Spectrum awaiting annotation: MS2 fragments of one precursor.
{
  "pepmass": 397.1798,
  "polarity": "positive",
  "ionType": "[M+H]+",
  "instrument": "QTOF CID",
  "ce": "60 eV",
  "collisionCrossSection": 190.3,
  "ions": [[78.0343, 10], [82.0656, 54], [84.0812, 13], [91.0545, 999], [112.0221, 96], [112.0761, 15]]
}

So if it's [M+H]+, the molecule itself is 397.1798 - 1.0073 = 396.1725 Da.
Of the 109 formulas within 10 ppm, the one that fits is C19H28N2O5S (+1.6 ppm, RDBE 7).
Explaining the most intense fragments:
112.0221 C5H6NS+, loss of C14H23NO5
91.0545 C7H7+, loss of C12H22N2O5S; benzyl/tropylium
82.0656 C5H8N+, loss of C14H21NO5S
Bond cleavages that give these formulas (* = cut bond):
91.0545 *Cc1ccccc1
82.0656 *C1CCN(*)CC1
Pretty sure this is CCC(C)C(NC(=O)C1CCN(S(=O)(=O)Cc2ccccc2)CC1)C(=O)O - formula checks out as C19H28N2O5S.
